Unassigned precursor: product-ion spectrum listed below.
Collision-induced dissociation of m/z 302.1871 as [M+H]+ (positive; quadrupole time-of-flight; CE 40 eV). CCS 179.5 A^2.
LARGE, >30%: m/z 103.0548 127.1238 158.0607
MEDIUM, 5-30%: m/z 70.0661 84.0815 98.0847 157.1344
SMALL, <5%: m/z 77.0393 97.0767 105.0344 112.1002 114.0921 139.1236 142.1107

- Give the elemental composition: C17H23N3O2
- Moieties: alcohol, tertiary amine, benzene ring, piperazine
- Assigned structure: OCCCN1CCN(Cc2nc(-c3ccccc3)co2)CC1
